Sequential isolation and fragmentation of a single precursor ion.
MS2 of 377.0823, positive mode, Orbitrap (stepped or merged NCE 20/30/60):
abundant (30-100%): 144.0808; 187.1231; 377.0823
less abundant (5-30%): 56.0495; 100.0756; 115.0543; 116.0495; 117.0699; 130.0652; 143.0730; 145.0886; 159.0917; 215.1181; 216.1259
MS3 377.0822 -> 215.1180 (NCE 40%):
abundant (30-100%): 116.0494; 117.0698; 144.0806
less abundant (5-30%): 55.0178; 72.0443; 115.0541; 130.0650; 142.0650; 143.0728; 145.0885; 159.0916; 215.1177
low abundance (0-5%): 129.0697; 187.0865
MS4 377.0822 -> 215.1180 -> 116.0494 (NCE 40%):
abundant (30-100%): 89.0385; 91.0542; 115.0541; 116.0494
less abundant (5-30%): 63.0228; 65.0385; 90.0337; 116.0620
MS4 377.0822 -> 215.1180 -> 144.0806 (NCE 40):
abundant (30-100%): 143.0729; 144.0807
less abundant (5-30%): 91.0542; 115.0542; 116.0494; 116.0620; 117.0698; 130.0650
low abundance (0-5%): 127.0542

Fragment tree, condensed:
C19H19Cl2N2O2+ -(C6H4Cl2O)-> C13H15N2O+ -(C5H9NO)-> C8H6N+
C19H19Cl2N2O2+ -(C6H4Cl2O)-> C13H15N2O+ -(C3H5NO)-> C10H10N+
adduct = [M+H]+
formula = C19H18Cl2N2O2
smiles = CC(Oc1ccc(Cl)cc1Cl)C(=O)NN=C1CCCc2ccccc21
